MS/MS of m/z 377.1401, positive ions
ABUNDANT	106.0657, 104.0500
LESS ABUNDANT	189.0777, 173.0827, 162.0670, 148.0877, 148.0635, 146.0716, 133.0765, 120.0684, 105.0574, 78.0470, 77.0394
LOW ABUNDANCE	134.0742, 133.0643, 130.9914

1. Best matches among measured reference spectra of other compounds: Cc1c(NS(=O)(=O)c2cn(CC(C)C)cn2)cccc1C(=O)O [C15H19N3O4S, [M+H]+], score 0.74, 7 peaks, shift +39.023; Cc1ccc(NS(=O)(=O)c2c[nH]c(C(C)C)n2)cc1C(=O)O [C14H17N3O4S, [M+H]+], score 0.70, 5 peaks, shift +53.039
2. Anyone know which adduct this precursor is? [M+H]+
3. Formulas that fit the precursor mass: C15H24F4O4S (-0.8 ppm), C17H22F2O7 (-1.4 ppm), C16H20N6O3S (+2.8 ppm), C15H22ClF5N2O (-3.3 ppm); 121 CHNOPSFCl formulas within 10 ppm
4. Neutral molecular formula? C16H20N6O3S
5. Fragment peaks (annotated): 173.0827 C9H9N4+, 162.0670 C8H8N3O+, 148.0877 C8H10N3+, 146.0716 C8H8N3+, 106.0657 C7H8N+, 105.0574 C7H7N+, 104.0500 C7H6N+, 77.0394 C6H5+
6. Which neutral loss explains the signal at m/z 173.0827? C7H12N2O3S
7. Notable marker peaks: 77.0394 = phenyl
8. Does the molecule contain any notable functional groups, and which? aniline nitrogen, sulfonamide, benzene ring, imidazole
9. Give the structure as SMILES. Cc1c(NS(=O)(=O)c2cn(CC(C)C)cn2)cccc1-n1cn[nH]c1=O
10. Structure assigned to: N-[2-methyl-3-(5-oxo-4,5-dihydro-1H-1,2,4-triazol-4-yl)phenyl]-1-(2-methylpropyl)-1H-imidazole-4-sulfonamide
11. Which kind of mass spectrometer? Bruker timsTOF Pro 2
12. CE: 60 eV
13. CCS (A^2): 183.7
